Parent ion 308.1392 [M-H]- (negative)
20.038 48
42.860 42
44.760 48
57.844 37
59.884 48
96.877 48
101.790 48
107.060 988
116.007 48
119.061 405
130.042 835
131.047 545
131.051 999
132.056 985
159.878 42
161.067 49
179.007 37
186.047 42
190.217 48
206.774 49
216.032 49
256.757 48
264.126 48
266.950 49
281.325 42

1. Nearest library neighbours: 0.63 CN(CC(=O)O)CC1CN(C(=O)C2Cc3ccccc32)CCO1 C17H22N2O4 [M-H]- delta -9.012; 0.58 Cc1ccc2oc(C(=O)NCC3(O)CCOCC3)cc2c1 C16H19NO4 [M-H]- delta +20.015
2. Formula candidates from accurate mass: C15H23ClF3N (-2.1 ppm), C18H19N3O2 (-4.0 ppm), C12H25Cl2N5 (-7.2 ppm); 26 CHNOPSFCl formulas within 10 ppm
3. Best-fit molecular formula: C18H19N3O2
4. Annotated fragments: 132.056 C7H6N3-; 131.051 C9H7O-; 131.047 C7H5N3-; 130.042 C7H4N3-; 107.060 C6H7N2-
5. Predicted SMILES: C1(c2cccc(OC)c2)CC1C(=O)Nc1cnc(C2CC2)nc1
6. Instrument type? Bruker timsTOF Pro 2
7. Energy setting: 60 eV
8. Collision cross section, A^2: 202.8
